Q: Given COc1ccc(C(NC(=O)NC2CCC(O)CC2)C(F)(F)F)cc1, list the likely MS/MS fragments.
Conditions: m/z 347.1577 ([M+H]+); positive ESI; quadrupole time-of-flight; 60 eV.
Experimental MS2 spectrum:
79.0542	3	C6H7+
81.0696	5	C6H9+
91.0543	4	C7H7+
98.0214	6	C2H3F3N+
109.0449	4
139.0557	100
189.0527	35	C9H8F3O+
